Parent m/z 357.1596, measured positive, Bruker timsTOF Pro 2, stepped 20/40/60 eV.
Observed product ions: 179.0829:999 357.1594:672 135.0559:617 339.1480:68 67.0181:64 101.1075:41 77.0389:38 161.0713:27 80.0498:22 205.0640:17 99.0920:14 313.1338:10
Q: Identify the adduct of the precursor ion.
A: [M+H]+
Q: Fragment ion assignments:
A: 339.1480 C15H23N4O3S+, 179.0829 C9H11N2O2+, 135.0559 C7H7N2O+, 101.1075 C5H13N2+, 67.0181 C4H3O+
Q: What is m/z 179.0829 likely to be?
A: C9H11N2O2+
Q: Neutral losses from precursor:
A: H2O (water) to 339.1480
Q: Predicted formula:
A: C15H24N4O4S
Q: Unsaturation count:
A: 6
Q: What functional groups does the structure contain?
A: amide; sulfonamide; pyrazole
Q: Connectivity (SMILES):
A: CC1Cc2c(C(=O)N3CCCN(S(C)(=O)=O)CC3)n[nH]c2C(C)O1
